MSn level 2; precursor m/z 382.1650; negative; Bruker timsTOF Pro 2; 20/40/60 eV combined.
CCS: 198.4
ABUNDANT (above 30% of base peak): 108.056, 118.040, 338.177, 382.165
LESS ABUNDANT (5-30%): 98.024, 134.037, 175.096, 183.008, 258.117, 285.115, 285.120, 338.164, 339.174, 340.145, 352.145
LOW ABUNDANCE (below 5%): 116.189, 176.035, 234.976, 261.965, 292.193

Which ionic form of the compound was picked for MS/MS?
[M+HCOO]-
Q: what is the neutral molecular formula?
C17H19N7O
Predicted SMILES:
O=C(c1ccc2nncn2c1)N1CCCC1Cn1cc(C2CC2)nn1
